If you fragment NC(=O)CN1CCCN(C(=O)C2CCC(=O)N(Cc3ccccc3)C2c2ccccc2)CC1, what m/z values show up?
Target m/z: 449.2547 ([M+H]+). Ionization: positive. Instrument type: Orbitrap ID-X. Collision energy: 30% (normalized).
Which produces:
M/Z = 91.0540,113.1070,156.0766,156.1130,158.1286,184.1081,196.1121,254.1504
abundance = 70,9,24,25,25,18,100,26
annotation = C7H7+,C6H13N2+,C6H10N3O2+,C7H14N3O+,C7H16N3O+,C8H14N3O2+,C14H14N+,C12H20N3O3+
